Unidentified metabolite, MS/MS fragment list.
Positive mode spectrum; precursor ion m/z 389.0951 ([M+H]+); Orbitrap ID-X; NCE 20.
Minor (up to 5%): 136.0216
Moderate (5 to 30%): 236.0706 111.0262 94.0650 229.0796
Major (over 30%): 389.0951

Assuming [M+H]+, what neutral mass results? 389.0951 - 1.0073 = 388.0878 Da.
Searched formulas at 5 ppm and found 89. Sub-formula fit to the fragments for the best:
C12H14F2N8O3S +0.2 ppm, 100%
C14H20N4O5S2 +0.8 ppm, 100%
C22H16N2O3S -0.9 ppm, 100%
Same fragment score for C22H16N2O3S and C14H20N4O5S2; reported formula C22H16N2O3S (error -0.9 ppm, RDBE 16).
Formulas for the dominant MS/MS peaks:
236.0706 C15H10NO2+, loss of C7H7NOS
229.0796 C13H13N2S+, loss of C9H4O3
94.0650 C6H8N+, loss of C16H9NO3S
Bond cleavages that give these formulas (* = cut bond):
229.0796 *N(C(=S)N(*)c1ccccc1)c1ccccc1
Formula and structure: C22H16N2O3S; c12ccccc1C1(O)N(c3ccccc3)C(=S)N(c3ccccc3)C1(O)C2=O
